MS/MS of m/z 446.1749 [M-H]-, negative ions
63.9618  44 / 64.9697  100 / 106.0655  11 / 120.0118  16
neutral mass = 447.1828
formula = C22H29N3O5S
fragments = 64.9697 HO2S-, 63.9618 O2S-
smiles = COc1ccc(CC(=O)NCCS(=O)(=O)N2CCN(c3ccccc3)CC2)cc1OC
instrument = Orbitrap ID-X
collision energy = NCE 60
